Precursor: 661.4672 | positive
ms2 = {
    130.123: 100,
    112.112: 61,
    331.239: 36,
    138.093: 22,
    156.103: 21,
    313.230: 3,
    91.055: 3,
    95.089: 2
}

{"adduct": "[2M+H]+", "formula": "C20H30N2O2", "fragments": "331.239 C20H31N2O2+, 313.230 C20H29N2O+, 156.103 C8H14NO2+, 138.093 C8H12NO+, 130.123 C7H16NO+, 112.112 C7H14N+", "diagnostic_ions": "91.055 = benzyl/tropylium", "name": "4-hydroxy-3,3-dimethyl-N-(3-phenylcyclohexyl)piperidine-1-carboxamide", "smiles": "CC1(C)CN(C(=O)NC2CCCC(c3ccccc3)C2)CCC1O", "instrument": "Bruker timsTOF Pro 2", "collision_energy": "60 eV", "ccs": "262.6"}
